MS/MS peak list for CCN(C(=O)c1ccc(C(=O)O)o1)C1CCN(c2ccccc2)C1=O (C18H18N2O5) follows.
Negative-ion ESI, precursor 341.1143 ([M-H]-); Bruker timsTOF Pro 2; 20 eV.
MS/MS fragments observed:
strong (>30%): 297.125 [C17H17N2O3-]
medium (5-30%): 204.066 [C11H10NO3-] 268.085 [C15H12N2O3-] 192.066 [C10H10NO3-] 163.027 [C8H5NO3-] 279.114 [C17H15N2O2-]
weak (<5%): 138.056 [C7H8NO2-] 253.134 [C16H17N2O-] 226.051 191.058 [C10H9NO3-] 341.113 [C18H17N2O5-] 269.129 [C16H17N2O2-] 175.027 [C9H5NO3-] 182.096 229.097 [C13H13N2O2-] 226.087
CCS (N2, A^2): 192.7
